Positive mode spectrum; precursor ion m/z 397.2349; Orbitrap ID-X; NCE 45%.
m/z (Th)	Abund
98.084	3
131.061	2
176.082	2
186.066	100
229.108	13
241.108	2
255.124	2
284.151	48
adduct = [M+H]+
formula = C21H28N6O2
smiles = CNc1ncnc2cc(C(=O)N3CCN(CC(=O)N4CCCCC4)CC3)ccc12
